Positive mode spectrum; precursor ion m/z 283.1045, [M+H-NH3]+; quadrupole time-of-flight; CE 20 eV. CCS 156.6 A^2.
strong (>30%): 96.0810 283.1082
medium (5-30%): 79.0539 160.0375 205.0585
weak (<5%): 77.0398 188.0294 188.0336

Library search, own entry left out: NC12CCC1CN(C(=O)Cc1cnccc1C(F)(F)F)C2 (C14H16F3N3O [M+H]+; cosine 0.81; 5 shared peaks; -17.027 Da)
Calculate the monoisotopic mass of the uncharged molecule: 299.1245
What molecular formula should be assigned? C14H16F3N3O
What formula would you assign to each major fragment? 205.0585 C8H8F3N2O+, 160.0375 C7H5F3N+, 96.0810 C6H10N+, 79.0539 C6H7+
Which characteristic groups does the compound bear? amide, primary amine, pyridine, trifluoromethyl
Molecular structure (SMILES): NC1CC12CC(NC(=O)Cc1cccc(C(F)(F)F)n1)C2
